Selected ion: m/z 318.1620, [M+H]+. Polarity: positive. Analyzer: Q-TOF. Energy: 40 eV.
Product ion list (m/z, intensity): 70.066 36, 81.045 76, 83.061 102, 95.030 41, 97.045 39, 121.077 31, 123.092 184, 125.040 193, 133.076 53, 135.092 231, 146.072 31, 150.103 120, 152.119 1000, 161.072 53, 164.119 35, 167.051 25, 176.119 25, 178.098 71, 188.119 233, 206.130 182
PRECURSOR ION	C17H21FN3O2+
FRAGMENTS	188.119 C11H14N3+, 152.119 C8H14N3+, 150.103 C8H12N3+, 135.092 C8H11N2+, 125.040 C7H6FO+
FORMULA	C17H20FN3O2
SMILES	O=C(CCOc1cccc(F)c1)N1CCCC(c2ccn[nH]2)C1
